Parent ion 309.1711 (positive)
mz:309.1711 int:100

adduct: [M+H]+
formula: C18H20N4O
instrument: Orbitrap ID-X
collision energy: 20% (normalized)
